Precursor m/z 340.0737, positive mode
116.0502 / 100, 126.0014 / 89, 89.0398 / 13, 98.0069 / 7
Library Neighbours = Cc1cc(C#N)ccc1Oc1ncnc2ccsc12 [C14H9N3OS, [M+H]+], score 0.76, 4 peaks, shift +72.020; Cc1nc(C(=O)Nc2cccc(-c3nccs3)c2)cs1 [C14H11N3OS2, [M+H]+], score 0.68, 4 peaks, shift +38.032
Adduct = [M+H]+
Candidate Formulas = C11H14N7O2PS (-0.9 ppm), C15H12F3N3OS (+3.3 ppm), C9H21Cl2FN3O3P (-5.1 ppm); 99 CHNOPSFCl formulas within 10 ppm
Formula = C15H12F3N3OS
Smiles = Cc1nc(C(=O)N(Cc2ccc(C#N)cc2)CC(F)(F)F)cs1
Name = N-[(4-cyanophenyl)methyl]-2-methyl-N-(2,2,2-trifluoroethyl)-1,3-thiazole-4-carboxamide
Instrument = Bruker timsTOF Pro 2
Collision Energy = 40 eV
Ccs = 179.5
